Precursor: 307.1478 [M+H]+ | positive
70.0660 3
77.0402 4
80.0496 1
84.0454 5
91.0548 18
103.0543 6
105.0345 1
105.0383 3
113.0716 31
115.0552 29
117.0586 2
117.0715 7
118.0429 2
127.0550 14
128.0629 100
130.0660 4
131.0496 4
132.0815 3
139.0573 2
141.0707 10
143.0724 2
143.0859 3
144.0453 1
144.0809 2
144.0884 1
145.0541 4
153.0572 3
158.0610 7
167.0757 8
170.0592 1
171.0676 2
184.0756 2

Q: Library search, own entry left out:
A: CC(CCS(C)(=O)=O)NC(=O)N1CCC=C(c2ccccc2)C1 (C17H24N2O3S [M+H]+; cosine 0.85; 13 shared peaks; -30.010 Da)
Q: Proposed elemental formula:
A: C16H22N2O2S
Q: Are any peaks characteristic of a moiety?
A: 77.0402 = phenyl
Q: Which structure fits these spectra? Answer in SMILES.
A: C(C)(CS(C)=O)NC(=O)N1CCC=C(c2ccccc2)C1
Q: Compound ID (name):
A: N-(1-methanesulfinylpropan-2-yl)-5-phenyl-1,2,3,6-tetrahydropyridine-1-carboxamide
Q: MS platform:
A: Bruker timsTOF Pro 2
Q: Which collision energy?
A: 60 eV
Q: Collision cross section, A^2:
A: 176.0
